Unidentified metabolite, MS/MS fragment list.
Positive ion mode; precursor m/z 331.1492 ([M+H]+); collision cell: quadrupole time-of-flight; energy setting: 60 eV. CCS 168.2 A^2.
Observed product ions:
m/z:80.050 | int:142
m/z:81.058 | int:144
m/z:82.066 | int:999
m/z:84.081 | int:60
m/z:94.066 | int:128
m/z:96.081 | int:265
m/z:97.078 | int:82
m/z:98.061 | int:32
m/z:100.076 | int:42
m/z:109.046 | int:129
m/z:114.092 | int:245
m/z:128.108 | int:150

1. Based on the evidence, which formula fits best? C15H23FN2O3S
2. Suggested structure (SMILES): COC1CC(CN(C)S(=O)(=O)c2cccc(C)c2F)N(C)C1
